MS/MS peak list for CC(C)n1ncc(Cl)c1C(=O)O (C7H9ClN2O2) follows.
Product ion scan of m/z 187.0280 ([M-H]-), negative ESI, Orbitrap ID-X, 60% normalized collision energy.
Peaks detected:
30-100% at m/z 72.9720 100.9907 [C3H2ClN2-].
5-30% at m/z 65.0140 [C3HN2-] 73.9798.
0-5% at m/z 41.9981 88.9669.
